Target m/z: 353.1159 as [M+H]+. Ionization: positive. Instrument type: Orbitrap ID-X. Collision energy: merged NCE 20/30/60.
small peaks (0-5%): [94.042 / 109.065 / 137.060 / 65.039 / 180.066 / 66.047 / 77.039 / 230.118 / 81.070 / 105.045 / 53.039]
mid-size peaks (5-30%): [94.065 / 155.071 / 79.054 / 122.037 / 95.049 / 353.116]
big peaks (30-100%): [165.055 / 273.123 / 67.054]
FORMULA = C16H20N2O5S
SMILES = c1(OC)ccc(-c2nc(C3(S(C)(=O)=O)CCCC3)no2)cc1OC
